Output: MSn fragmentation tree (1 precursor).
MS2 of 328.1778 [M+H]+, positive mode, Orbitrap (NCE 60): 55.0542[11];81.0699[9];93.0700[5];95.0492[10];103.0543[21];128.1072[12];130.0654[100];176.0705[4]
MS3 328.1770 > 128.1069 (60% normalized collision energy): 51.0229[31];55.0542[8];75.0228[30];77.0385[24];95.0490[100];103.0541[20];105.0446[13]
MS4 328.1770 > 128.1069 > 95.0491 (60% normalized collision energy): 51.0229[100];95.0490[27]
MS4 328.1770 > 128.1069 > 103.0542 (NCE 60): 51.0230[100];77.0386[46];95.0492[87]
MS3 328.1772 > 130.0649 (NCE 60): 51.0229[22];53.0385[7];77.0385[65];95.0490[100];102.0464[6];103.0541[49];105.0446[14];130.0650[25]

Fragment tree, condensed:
C17H22N5O2+ -(C10H8N4O)-> C7H14NO+ -(CH7N)-> C6H7O+
Q: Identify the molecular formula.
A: C17H21N5O2
Q: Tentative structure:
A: O=C(NCc1cn(-c2ccccc2)nn1)N1CCC2(CCOC2)C1
